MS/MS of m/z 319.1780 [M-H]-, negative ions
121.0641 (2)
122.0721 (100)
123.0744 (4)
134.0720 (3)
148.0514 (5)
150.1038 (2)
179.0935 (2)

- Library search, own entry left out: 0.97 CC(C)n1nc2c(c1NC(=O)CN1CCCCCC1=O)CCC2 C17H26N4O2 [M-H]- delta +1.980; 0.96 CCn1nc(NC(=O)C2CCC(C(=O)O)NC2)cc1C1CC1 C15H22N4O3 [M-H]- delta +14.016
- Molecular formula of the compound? C16H24N4O3
- Enter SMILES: CCn1nc(NC(=O)CN2CCCCC(O)C2=O)cc1C1CC1
- MS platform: Bruker timsTOF Pro 2
- Collision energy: 60 eV
- CCS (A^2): 184.7
